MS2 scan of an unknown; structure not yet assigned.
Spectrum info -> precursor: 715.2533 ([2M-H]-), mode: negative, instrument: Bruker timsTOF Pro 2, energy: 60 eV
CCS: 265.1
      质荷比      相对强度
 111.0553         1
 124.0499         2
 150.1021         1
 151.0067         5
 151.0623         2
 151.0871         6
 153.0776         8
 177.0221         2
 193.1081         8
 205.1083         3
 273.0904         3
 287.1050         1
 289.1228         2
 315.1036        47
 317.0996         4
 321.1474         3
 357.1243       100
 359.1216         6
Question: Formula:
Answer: C17H19ClN6O
Question: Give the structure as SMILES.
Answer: CN(Cc1cc(=O)[nH]c(N)n1)C1CCN(c2cc(Cl)ccc2C#N)C1
